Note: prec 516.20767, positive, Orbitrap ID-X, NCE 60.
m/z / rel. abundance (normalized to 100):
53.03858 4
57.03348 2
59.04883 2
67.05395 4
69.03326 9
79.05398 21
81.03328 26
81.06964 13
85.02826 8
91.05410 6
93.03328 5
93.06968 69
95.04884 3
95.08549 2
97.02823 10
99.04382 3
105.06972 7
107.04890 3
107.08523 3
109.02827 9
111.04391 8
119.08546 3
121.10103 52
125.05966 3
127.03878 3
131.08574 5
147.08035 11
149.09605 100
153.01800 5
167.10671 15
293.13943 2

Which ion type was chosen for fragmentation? [M+NH4]+. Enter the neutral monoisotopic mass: 498.1737. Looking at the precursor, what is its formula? C23H34NO12+. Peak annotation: 167.10671 C10H15O2+; 149.09605 C10H13O+; 147.08035 C10H11O+; 121.10103 C9H13+; 93.06968 C7H9+; 81.06964 C6H9+; 81.03328 C5H5O+; 79.05398 C6H7+. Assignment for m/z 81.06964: C6H9+. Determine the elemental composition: C23H30O12. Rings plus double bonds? 9. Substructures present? carboxylic acid; ester; phenol; alcohol; glycoside; benzene ring. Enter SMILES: OC1C(Oc2cc(C(=O)O)cc(O)c2O)OC(COC(=O)C2=CCC(C(C)(C)O)CC2)C(O)C1O. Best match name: cypellocarpin A. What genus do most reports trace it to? Eucalyptus.
